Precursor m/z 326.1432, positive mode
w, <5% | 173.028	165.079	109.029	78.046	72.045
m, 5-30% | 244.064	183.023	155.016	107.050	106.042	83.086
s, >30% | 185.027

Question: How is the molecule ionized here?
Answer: [M+H]+
Question: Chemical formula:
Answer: C16H23NO4S
Question: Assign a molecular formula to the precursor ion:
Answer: C16H24NO4S+
Question: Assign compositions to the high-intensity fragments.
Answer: 244.064 C10H14NO4S+; 185.027 C8H9O3S+; 165.079 C9H11NO2+; 155.016 C7H7O2S+; 107.050 C7H7O+; 106.042 C7H6O+; 83.086 C6H11+; 78.046 C6H6+
Question: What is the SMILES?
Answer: CN(C(=O)COc1ccc(S(C)(=O)=O)cc1)C1CCCCC1
Question: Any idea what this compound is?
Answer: N-cyclohexyl-2-(4-methanesulfonylphenoxy)-N-methylacetamide
Question: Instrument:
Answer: Bruker timsTOF Pro 2
Question: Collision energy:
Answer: 40 eV
